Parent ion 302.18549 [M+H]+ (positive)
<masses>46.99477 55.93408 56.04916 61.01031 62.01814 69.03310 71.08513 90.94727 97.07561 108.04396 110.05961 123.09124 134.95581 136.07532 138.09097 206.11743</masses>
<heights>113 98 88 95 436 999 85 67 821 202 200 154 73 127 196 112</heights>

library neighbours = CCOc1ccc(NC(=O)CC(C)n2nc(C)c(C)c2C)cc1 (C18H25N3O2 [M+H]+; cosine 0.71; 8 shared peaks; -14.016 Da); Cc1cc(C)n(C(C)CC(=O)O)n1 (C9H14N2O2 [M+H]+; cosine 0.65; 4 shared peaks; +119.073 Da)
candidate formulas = C10H20FN9O (+2.4 ppm), C17H23N3O2 (-2.7 ppm), C8H25FN7O2P (-3.1 ppm), C9H25ClFN7O (-3.7 ppm); 8 CHNOPSFCl formulas within 5 ppm
formula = C17H23N3O2
fragments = 138.09097 C8H12NO+; 110.05961 C6H8NO+; 108.04396 C6H6NO+; 97.07561 C5H9N2+; 69.03310 C4H5O+
smiles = CCOc1ccc(NC(=O)CC(C)n2nc(C)cc2C)cc1
instrument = Orbitrap ID-X
collision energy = 60% (normalized)
